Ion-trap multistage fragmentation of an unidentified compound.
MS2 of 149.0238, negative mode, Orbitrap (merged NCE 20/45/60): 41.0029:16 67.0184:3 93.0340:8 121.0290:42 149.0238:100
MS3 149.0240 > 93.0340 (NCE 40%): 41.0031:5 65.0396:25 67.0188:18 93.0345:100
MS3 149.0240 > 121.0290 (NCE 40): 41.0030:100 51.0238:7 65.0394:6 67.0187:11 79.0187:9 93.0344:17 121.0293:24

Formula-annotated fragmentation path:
C8H5O3- -(C2O2)-> C6H5O-
C8H5O3- -(CO)-> C7H5O2-
- Give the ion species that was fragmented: [M-H]-
- Give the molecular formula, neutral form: C8H6O3
- Structure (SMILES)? O=C1COc2cc(O)ccc21
- Library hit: 6-hydroxybenzofuran-3(2H)-one
